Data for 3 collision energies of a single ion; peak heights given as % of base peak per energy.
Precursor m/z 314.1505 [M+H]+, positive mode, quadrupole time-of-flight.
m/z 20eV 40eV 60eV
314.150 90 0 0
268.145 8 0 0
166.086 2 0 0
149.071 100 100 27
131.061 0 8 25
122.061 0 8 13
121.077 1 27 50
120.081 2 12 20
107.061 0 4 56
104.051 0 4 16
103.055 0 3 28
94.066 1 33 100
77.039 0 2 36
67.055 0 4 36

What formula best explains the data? C17H19N3O3
Candidate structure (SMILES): CC(C)c1ncncc1C(=O)NC(Cc1ccccc1)C(=O)O
